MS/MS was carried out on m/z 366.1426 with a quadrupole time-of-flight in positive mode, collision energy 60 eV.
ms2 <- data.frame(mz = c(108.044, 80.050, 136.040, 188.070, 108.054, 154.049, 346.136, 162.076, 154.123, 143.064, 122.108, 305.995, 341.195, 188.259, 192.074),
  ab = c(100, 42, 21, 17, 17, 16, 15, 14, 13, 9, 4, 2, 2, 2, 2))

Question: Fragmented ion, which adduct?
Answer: [M+H]+
Question: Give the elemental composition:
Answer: C18H18F3N3O2
Question: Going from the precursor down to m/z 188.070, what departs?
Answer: C7H9F3N2
Question: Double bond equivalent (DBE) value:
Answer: 10
Question: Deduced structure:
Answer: Cc1cc(C(=O)N2CCN(c3ccc(C(F)(F)F)cc3)CC2)cc(O)n1
Question: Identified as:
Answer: 6-methyl-4-{4-[4-(trifluoromethyl)phenyl]piperazine-1-carbonyl}pyridin-2-ol
